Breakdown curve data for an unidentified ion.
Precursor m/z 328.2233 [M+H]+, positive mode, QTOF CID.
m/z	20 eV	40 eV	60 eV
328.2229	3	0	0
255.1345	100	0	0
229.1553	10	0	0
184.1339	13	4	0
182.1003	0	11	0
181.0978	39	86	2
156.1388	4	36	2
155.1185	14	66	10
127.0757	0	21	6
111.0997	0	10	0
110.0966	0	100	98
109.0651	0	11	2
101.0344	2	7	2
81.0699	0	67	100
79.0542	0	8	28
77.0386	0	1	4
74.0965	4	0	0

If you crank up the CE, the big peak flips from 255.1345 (C12H19N2O4+) to 81.0699 (C6H9+).
Q: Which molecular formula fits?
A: C16H29N3O4
Q: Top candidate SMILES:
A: CC(C)(C)NC(=O)NC(=O)CNC1(C(=O)OCC)CCCCC1
